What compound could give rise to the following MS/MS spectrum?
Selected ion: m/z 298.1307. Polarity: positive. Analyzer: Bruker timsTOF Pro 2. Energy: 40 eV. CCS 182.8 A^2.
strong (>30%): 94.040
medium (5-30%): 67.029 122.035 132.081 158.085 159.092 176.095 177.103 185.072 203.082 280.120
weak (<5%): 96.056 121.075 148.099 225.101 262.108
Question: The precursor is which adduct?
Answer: [M+H]+
Question: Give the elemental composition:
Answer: C15H15N5O2
Question: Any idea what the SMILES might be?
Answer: n1ccnc(C(=O)Nc2ccc3c(c2)CCCC(=O)N3)c1N
Question: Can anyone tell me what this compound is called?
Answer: 3-amino-N-(2-oxo-2,3,4,5-tetrahydro-1H-1-benzazepin-7-yl)pyrazine-2-carboxamide
